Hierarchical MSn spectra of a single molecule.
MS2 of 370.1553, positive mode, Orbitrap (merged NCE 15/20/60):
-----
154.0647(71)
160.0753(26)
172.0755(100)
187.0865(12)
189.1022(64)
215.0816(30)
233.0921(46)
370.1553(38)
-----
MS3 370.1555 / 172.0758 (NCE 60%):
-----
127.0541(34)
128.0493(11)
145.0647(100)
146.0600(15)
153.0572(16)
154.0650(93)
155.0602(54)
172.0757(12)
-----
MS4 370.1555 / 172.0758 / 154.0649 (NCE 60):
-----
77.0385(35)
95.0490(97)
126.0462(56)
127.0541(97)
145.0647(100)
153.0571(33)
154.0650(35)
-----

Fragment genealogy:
C20H21FN3O3+, minus C9H11FN2O2 gives C11H10NO+, minus H2O gives C11H8N+
- The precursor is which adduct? [M+H]+
- Top-ranked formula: C20H20FN3O3
- Structure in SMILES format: COc1cc(F)cc(CNC(=O)N2CCC3(C2)C(=O)Nc2ccccc23)c1
